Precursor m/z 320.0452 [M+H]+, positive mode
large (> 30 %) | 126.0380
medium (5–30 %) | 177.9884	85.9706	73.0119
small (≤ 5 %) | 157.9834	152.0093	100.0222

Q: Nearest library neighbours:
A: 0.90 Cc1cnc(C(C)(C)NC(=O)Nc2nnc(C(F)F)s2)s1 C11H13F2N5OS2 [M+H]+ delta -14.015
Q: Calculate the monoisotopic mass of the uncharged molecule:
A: 319.0373
Q: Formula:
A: C10H11F2N5OS2
Q: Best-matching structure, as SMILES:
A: Cc1csc(C(C)NC(=O)Nc2nnc(C(F)F)s2)n1
Q: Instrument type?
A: Bruker timsTOF Pro 2
Q: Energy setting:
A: 60 eV
Q: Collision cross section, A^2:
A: 167.1
